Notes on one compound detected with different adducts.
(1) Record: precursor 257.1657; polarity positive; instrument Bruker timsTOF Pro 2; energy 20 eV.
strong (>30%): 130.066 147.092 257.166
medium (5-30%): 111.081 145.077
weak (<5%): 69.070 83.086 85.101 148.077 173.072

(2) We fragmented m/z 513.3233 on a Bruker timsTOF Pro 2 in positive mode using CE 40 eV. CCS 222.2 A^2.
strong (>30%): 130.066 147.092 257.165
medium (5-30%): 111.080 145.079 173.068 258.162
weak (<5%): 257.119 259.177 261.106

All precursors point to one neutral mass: 256.1584 from 257.1657 as [M+H]+, 256.1580 from 513.3233 as [2M+H]+.
Deduce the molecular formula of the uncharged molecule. C16H20N2O. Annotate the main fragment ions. from the [M+H]+ precursor, 147.092 C9H11N2+; 145.077 C9H9N2+; 130.066 C9H8N+; 111.081 C7H11O+; 85.101 C6H13+. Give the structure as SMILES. C=CC(C)(C)CC(=O)Nc1c(C)[nH]c2ccccc12.
